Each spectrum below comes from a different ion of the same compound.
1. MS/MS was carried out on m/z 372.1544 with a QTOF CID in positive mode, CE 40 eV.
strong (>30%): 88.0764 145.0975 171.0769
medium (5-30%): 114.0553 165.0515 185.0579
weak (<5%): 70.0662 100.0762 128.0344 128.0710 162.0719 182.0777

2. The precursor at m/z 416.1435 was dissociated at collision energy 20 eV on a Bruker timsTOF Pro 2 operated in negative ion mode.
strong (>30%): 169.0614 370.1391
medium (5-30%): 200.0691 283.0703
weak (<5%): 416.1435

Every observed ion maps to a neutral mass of 371.1471 from 372.1544 as [M+H]+, 371.1453 from 416.1435 as [M+HCOO]-.
- Identify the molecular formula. C17H20F3N3O3
- Write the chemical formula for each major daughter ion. from the [M+HCOO]- precursor, 370.1391 C17H19F3N3O3-, 283.0703 C13H10F3N2O2-, 200.0691 C10H9F3N-, 169.0614 C7H9N2O3-
- Structure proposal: O=C(NCC(=O)N1CCOCC1)NC1CC1c1ccccc1C(F)(F)F
